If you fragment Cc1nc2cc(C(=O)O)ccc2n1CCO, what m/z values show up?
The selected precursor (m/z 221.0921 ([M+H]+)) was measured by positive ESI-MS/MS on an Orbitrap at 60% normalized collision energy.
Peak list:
(177.066, 0.590) [C9H9N2O2+]
(159.067, 0.065) [C10H9NO+]
(159.055, 0.068) [C9H7N2O+]
(133.076, 0.684) [C8H9N2+]
(131.060, 0.269) [C8H7N2+]
(92.049, 1.000)
(65.038, 0.212)
(45.033, 0.268) [C2H5O+]
